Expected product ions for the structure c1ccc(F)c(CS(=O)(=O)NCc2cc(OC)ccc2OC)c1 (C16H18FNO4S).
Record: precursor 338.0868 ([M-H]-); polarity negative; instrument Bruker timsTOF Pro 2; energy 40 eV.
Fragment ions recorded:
63.9632 = 100 | 109.0463 = 81 | 167.0030 = 21 | 120.0450 = 11 | 135.0316 = 9 | 107.0499 = 8 | 116.0504 = 8 | 77.0387 = 7
CCS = 176.9
